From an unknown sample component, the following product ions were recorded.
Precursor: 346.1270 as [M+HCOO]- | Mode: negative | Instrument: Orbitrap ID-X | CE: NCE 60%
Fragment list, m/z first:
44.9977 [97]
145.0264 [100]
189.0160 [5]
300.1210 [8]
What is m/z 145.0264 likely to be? C7H4F3-. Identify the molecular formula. C15H18F3NO2. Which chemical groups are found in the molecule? amide; benzene ring; trifluoromethyl. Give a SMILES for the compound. CC1(CNC(=O)c2cccc(C(F)(F)F)c2)CCOCC1.
